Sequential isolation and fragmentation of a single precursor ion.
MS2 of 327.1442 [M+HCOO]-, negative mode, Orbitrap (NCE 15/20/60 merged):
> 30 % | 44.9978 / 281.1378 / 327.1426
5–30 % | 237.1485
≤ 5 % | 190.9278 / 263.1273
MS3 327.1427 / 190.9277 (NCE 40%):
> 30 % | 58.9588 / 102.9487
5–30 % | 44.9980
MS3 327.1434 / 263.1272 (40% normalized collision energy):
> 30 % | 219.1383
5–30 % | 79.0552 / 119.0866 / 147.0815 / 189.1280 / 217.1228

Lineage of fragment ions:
C16H23O7-, minus CH4O3 gives C15H19O4-
formula: C15H22O5
smiles: CC1(CO)CC2C(O)C3=C(CC(C)(O)C2C1)C(=O)OC3
name: Lactarorufin B
main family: Russulaceae
